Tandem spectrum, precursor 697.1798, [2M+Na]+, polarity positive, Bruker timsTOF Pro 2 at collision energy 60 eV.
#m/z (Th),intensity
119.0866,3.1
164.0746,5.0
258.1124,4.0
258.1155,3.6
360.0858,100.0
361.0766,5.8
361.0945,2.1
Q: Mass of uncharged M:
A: 337.0959
Q: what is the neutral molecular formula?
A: C14H18F3NO3S
Q: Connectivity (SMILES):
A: CC(C)(C(=O)NCCS(C)(=O)=O)c1cccc(C(F)(F)F)c1
Q: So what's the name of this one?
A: N-(2-methanesulfonylethyl)-2-methyl-2-[3-(trifluoromethyl)phenyl]propanamide
